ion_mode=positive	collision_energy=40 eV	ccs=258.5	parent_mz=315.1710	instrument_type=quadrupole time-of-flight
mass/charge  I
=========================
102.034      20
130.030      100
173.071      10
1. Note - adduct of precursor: [M+H]+
2. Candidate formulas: C11H22N8OS (0.0 ppm), C18H22N2O3 (+2.2 ppm), C18H22F4 (-6.5 ppm); 36 CHNOPSFCl formulas within 10 ppm
3. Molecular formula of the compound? C18H22N2O3
4. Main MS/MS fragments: 173.071 C10H9N2O+, 130.030 C8H4NO+, 102.034 C7H4N+
5. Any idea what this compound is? 4-[3-(2-methoxycyclopentyl)morpholine-4-carbonyl]benzonitrile
6. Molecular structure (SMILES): COC1CCCC1C1COCCN1C(=O)c1ccc(C#N)cc1
